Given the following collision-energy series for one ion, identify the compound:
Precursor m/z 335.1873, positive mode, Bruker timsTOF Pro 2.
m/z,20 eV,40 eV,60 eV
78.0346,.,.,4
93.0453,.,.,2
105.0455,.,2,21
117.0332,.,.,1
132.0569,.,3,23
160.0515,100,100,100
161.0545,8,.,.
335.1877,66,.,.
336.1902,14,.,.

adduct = [M+H]+
formula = C20H22N4O
name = 1-{5-methylpyrazolo[1,5-a]pyrimidine-3-carbonyl}-2-(2-phenylethyl)pyrrolidine
smiles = c1cccc(CCC2CCCN2C(=O)c2cnn3ccc(C)nc23)c1
